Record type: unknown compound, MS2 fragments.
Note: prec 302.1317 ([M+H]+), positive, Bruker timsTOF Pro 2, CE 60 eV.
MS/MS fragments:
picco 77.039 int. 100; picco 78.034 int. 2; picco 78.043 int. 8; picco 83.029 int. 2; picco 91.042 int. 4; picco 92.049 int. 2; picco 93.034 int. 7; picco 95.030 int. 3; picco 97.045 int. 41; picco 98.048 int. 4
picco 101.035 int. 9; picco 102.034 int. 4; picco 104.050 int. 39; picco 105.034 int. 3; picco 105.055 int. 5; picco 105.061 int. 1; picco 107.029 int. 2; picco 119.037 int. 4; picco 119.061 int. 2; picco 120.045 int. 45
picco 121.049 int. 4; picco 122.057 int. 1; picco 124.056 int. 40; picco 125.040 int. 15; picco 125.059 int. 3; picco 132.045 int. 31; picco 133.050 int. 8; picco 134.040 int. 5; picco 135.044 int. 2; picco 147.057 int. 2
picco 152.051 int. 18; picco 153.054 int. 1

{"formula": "C13H17F2N3O3", "smiles": "CCCNC(=O)NC(=O)CNc1ccccc1OC(F)F"}
